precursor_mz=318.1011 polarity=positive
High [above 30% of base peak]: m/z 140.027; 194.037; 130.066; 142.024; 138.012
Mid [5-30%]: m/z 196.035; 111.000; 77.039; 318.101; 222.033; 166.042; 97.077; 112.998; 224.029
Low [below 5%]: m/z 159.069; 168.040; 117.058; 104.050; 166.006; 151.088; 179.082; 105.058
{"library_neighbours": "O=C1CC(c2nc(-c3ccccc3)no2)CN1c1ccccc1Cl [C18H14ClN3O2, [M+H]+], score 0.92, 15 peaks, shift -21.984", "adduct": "[M+H-CH3OH]+", "neutral_mass": "349.1193", "candidate_formulas": "C17H20ClN3O3 (+2.1 ppm), C12H25F2NO4S2 (+2.1 ppm), C10H14F3N9O2 (-6.4 ppm), C13H21F5NO2P (-8.5 ppm), C15H19ClF3N3O (+9.1 ppm); 81 CHNOPSFCl formulas within 10 ppm", "formula": "C17H20ClN3O3", "fragments": "194.037 C10H9ClNO+; 140.027 C7H7ClN+; 138.012 C7H5ClN+; 130.066 C9H8N+; 111.000 C6H4Cl+", "diagnostic_ions": "77.039 = phenyl", "smiles": "CCC(C)(OC)c1noc(C2CC(=O)N(c3ccccc3Cl)C2)n1", "instrument": "Bruker timsTOF Pro 2", "collision_energy": "20/40/60 eV combined", "ccs": "174.1"}
